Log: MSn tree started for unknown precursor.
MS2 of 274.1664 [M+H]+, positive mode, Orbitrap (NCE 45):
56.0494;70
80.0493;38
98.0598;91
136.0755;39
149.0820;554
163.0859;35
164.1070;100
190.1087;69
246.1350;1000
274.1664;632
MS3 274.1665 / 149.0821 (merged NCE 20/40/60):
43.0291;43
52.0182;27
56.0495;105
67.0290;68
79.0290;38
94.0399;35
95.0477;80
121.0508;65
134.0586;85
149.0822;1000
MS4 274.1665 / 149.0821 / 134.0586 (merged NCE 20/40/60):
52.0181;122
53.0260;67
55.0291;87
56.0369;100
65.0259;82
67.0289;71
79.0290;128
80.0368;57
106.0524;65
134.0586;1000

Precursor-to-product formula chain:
C14H20N5O+, minus C7H11NO gives C7H9N4+, minus CH3 gives C6H6N4+
Formula: C14H19N5O
Smiles: CCc1nnc2ccc(N3CCOC4(CCC4)C3)nn12
